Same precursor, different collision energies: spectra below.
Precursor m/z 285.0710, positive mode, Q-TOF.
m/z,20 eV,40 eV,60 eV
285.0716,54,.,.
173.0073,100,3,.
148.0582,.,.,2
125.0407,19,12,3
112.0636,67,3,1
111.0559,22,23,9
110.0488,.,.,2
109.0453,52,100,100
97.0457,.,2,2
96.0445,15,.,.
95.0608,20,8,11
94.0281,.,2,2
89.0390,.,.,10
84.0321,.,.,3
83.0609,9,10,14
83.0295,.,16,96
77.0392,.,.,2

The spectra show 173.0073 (C7H6FO2S+) as the strongest signal at low energy, with 109.0453 (C7H6F+) taking its place at high energy.
Precursor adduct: [M+H]+
MS2 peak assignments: 173.0073 C7H6FO2S+; 112.0636 C5H8N2O+; 109.0453 C7H6F+; 96.0445 C5H6NO+; 95.0608 C5H7N2+; 83.0609 C4H7N2+
MolecularFormula: C12H13FN2O3S
SMILES: Cc1cccc(F)c1S(=O)(=O)NCCc1cnoc1
Q: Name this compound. 2-fluoro-6-methyl-N-[2-(1,2-oxazol-4-yl)ethyl]benzene-1-sulfonamide
